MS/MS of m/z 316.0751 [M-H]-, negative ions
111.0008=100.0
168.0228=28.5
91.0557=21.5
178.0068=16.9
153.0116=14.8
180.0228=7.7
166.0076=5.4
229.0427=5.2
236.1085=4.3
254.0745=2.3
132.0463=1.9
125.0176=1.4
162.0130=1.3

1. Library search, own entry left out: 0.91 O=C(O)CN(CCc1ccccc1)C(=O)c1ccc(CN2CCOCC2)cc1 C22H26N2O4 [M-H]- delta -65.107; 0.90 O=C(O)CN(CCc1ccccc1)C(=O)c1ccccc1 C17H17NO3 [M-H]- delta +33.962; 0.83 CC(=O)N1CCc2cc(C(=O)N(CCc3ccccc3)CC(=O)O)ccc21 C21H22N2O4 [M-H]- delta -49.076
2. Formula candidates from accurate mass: C16H8FN7 (-0.5 ppm), C17H16ClNO3 (+1.6 ppm), C10H10F3N7O2 (-7.7 ppm); 61 CHNOPSFCl formulas within 10 ppm
3. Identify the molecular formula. C17H16ClNO3
4. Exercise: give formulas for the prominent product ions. 178.0068 C9H5ClNO-; 168.0228 C8H7ClNO-; 153.0116 C8H6ClO-; 111.0008 C6H4Cl-; 91.0557 C7H7-
5. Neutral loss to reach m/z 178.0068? C8H10O2
6. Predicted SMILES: O=C(O)CN(CCc1ccccc1)C(=O)c1ccc(Cl)cc1
7. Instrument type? Bruker timsTOF Pro 2
8. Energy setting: 40 eV
9. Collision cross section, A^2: 178.7
